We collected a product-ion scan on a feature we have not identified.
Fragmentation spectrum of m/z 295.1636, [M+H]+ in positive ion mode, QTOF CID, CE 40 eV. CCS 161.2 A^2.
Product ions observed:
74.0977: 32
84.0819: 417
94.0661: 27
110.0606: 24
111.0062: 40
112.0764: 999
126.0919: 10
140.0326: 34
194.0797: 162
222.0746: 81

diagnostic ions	84.0819 = tetrahydropyridinium (piperidine type)
formula	C13H21F3N2O2
groups	amide, piperidine, trifluoromethyl
smiles	CC(C)N(C)C(=O)C1CCCN(C(=O)CC(F)(F)F)C1
